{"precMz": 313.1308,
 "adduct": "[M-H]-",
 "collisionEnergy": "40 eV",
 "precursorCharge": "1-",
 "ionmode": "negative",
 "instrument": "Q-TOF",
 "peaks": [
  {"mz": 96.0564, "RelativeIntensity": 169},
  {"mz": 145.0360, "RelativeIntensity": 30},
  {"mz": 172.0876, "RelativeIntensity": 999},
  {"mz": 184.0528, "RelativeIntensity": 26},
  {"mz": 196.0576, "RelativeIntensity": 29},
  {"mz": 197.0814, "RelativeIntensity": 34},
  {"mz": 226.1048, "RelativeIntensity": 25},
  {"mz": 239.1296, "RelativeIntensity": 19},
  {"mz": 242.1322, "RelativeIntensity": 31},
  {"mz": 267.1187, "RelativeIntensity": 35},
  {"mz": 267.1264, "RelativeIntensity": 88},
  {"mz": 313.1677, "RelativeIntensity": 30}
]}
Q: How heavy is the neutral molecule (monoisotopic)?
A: 314.1379
Q: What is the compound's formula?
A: C16H18N4O3
Q: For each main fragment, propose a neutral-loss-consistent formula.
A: 267.1264 C15H15N4O-, 172.0876 C10H10N3-, 96.0564 C4H6N3-
Q: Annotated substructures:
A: carboxylic acid; amide; benzene ring
Q: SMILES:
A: c1cc(C(=O)N(CC(=O)O)C2CC2)ccc1-n1nc(C)nc1C
